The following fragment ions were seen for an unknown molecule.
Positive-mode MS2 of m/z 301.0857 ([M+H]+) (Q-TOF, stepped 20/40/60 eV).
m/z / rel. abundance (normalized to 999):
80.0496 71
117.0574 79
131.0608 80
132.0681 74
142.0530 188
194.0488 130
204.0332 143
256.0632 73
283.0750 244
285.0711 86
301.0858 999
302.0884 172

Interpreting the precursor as [M+H]+ gives M = 301.0857 - 1.0073, i.e. 300.0784 Da.
Accurate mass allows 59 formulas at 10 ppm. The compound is C15H13ClN4O (+2.1 ppm, 11 rings plus double bonds).
Assign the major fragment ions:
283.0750 C15H12ClN4+, loss of water (H2O)
256.0632 C14H11ClN3+, loss of formamide (or NH3 + CO) (CH3NO)
204.0332 C10H7ClN3+, loss of C5H7NO
194.0488 C9H9ClN3+, loss of C6H5NO
142.0530 C9H6N2+, loss of C6H8ClN2O
80.0496 C5H6N+, loss of C10H8ClN3O
ID: N#CC1(CC(=O)Nc2ccn(-c3ccccc3Cl)n2)CC1  FORMULA: C15H13ClN4O
